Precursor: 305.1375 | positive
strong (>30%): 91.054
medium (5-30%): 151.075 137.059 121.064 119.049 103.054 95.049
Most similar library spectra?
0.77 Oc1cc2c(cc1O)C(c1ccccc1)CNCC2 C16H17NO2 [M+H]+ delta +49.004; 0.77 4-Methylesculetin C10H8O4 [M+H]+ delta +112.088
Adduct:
[M+H]+
Q: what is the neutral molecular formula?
C17H20O5
Determine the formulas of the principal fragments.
137.059 C8H9O2+, 119.049 C8H7O+, 103.054 C8H7+, 95.049 C6H7O+, 91.054 C7H7+
Biosynthetic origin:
Shikimates and Phenylpropanoids; Stilbenoids
So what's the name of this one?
Dendrophenol
Any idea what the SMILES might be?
Oc1ccc(CCc2cc(OC)c(O)c(OC)c2)cc1OC
Known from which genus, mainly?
Dendrobium
MS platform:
Orbitrap ID-X
Collision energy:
60% (normalized)
